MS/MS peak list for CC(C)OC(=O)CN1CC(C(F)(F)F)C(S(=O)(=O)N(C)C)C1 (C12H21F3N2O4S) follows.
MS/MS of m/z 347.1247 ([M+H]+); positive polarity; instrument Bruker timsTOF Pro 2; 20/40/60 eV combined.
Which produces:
91.036 6 C4H5F2+
139.037 16
150.053 65 C6H7F3N+
168.064 22 C6H9F3NO+
196.059 23
259.073 42 C8H14F3N2O2S+
305.078 100 C9H16F3N2O4S+
347.126 36 C12H22F3N2O4S+
